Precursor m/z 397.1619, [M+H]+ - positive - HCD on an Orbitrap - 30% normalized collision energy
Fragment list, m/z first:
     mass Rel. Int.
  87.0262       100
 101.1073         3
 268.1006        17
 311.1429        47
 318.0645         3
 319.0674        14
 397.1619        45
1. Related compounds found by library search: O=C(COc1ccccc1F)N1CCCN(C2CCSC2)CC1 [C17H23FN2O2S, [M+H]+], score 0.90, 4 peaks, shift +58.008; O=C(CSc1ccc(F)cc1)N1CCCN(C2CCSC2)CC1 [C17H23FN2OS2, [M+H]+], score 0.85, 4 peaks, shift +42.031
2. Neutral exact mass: 396.1541
3. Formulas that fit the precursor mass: C19H28N2O3S2 (+1.2 ppm), C20H21FN6S (+3.5 ppm), C15H28ClF3O6 (+5.0 ppm); 61 CHNOPSFCl formulas within 5 ppm
4. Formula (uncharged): C19H28N2O3S2
5. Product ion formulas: 311.1429 C15H23N2O3S+; 268.1006 C13H18NO3S+; 87.0262 C4H7S+
6. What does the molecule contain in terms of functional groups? amide; sulfone; tertiary amine; thioether; benzene ring
7. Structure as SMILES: CS(=O)(=O)c1ccc(CCC(=O)N2CCCN(C3CCSC3)CC2)cc1
